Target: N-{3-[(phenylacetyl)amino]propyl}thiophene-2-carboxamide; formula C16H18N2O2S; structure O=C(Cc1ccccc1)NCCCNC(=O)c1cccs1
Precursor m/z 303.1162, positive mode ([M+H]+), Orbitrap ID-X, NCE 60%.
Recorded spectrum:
mz  Relative intensity
58.065  3
91.054  28
110.990  100
140.016  8
168.048  22
175.123  4
